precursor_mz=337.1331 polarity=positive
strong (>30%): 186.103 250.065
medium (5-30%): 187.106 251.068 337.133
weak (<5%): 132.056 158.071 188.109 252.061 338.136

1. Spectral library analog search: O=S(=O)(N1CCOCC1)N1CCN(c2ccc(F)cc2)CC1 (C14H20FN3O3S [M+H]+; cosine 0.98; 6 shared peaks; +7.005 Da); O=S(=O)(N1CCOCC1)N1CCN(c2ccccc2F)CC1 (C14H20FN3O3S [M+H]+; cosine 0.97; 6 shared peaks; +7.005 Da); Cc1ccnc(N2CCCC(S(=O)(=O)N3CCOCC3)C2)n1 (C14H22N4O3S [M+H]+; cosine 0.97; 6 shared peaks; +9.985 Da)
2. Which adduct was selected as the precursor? [M+H]+
3. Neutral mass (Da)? 336.1256
4. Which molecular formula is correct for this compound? C15H20N4O3S
5. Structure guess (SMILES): N#Cc1cccnc1N1CCCC(S(=O)(=O)N2CCOCC2)C1
6. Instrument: Bruker timsTOF Pro 2
7. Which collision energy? 20 eV
8. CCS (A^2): 173.7
